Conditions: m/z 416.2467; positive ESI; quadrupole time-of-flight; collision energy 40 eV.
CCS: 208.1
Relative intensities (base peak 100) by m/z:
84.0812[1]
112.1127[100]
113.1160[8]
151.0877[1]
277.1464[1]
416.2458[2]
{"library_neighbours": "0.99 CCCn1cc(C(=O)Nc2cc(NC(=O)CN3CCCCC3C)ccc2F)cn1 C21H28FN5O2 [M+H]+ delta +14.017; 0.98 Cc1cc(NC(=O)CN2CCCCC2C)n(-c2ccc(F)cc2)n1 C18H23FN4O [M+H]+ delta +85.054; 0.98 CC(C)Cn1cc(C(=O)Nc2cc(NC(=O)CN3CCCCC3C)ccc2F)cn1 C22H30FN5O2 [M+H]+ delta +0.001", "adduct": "[M+H]+", "neutral_mass": "415.2384", "formula": "C22H30FN5O2", "groups": "amide, tertiary amine, benzene ring, piperidine, pyrazole, aryl fluoride", "smiles": "Cc1c(C(=O)Nc2cc(NC(=O)CN3CCCCC3C)ccc2F)cnn1C(C)C"}
